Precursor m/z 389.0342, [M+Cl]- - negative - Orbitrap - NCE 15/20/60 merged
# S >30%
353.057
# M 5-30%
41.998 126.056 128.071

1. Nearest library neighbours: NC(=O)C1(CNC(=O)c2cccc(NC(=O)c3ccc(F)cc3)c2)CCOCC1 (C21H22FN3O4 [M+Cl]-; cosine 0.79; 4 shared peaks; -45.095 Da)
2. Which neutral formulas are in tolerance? C15H16Cl2N4O2 (-0.7 ppm), C10H12F6N2O5 (-0.7 ppm), C9H10F4N8OS (+3.8 ppm); 70 CHNOPSFCl formulas within 5 ppm
3. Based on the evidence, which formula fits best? C15H16Cl2N4O2
4. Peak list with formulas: 353.057 C15H15Cl2N4O2-; 126.056 C6H8NO2-; 41.998 CNO-
5. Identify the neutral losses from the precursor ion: ClH (hydrogen chloride) to 353.057
6. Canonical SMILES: NC(=O)C1(CNc2cnc3cc(Cl)c(Cl)cc3n2)CCOCC1
